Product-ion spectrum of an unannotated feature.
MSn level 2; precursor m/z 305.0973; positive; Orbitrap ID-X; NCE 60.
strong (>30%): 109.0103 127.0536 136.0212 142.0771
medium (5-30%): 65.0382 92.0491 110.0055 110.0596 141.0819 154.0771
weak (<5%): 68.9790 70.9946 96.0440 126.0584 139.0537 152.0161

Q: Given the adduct [M+H]+, what is the neutral mass? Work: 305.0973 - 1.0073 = 304.0900 Da.
The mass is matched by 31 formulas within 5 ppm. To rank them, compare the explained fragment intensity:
C13H13FN6S -2.0 ppm, 97%
C12H17FN2O4S +2.4 ppm, 86%
C15H16F4S -2.8 ppm, 63%
C12H20N2O3S2 -5.0 ppm, 56%
Since C13H13FN6S explains more fragment intensity than any rival, it was chosen (-2.0 ppm, RDBE 10).
Product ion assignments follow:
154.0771 C7H9FN3+, loss of C6H5N3S
142.0771 C6H9FN3+, loss of C7H5N3S
126.0584 C6H7FN2+, loss of C7H7N4S
92.0491 C6H6N+, loss of C7H8FN5S
It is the C13H13FN6S compound drawn as CCc1ncnc(NCc2cn(-c3cccs3)nn2)c1F.
